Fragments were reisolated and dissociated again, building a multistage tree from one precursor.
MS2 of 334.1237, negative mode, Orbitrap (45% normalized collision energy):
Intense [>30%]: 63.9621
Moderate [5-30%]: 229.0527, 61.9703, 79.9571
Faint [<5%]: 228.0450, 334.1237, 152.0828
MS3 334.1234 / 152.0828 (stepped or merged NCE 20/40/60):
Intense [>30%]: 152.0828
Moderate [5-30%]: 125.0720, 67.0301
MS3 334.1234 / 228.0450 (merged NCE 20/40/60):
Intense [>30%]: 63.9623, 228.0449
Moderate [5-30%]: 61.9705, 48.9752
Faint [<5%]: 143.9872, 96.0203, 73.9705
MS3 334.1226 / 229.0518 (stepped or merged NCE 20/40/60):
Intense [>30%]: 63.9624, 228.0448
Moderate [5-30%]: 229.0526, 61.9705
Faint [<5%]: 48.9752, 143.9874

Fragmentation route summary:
C16H20N3O3S-, minus C9H10O2S gives C7H10N3O-
C16H20N3O3S-, minus C8H10 gives C8H10N3O3S-
C16H20N3O3S-, minus C8H9 gives C8H11N3O3S-
{"adduct": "[M-H]-", "formula": "C16H21N3O3S", "smiles": "Cc1cccc(CS(=O)(=O)Nc2cnn(C3CCOCC3)c2)c1"}
